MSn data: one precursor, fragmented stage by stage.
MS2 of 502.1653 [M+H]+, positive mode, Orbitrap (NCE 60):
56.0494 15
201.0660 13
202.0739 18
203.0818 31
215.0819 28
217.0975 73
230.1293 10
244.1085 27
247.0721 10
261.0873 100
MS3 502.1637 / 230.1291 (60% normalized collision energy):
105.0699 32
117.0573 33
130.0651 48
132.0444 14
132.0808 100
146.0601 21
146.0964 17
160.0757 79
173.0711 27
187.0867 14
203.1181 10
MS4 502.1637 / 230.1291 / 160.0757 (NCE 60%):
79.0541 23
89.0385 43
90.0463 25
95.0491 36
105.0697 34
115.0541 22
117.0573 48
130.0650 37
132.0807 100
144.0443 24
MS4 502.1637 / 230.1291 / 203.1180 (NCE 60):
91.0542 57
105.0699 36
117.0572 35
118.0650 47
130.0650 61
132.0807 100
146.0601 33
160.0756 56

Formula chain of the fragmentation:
C24H28N3O7S+, minus C11H12O6S gives C13H16N3O+, minus C3H6N2 gives C10H10NO+
C24H28N3O7S+, minus C11H12O6S gives C13H16N3O+, minus CHN gives C12H15N2O+
Formula	C24H27N3O7S
Smiles	c1(S(=O)(=O)N2CCN(c3ccc(-c4ncco4)c(OCC(=O)O)c3)CC2)ccc(OC(C)C)cc1
Name	Asapiprant
